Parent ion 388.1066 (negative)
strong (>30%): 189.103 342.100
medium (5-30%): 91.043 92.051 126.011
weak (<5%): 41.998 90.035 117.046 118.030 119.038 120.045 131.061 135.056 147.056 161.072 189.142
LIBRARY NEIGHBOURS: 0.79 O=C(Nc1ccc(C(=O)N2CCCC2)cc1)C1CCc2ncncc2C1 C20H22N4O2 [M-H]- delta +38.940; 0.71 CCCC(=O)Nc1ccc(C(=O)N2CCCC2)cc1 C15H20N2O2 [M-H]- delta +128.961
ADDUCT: [M+HCOO]-
CANDIDATE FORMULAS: C10H19ClF5N3O2 (-0.6 ppm), C18H18ClN3O2 (-1.0 ppm), C15H19ClFN3O3 (-4.4 ppm), C12H22FNO7S (-5.0 ppm); 32 CHNOPSFCl formulas within 5 ppm
FORMULA: C18H18ClN3O2
FRAGMENTS: 342.100 C18H17ClN3O2-, 189.103 C11H13N2O-, 126.011 C6H5ClN-
SMILES: C1CCCN1C(=O)c1ccc(NC(=O)Nc2cccc(Cl)c2)cc1
INSTRUMENT: Orbitrap ID-X, MSn scans merged into one pseudo-MS2
COLLISION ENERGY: merged NCE 15/20/40/60
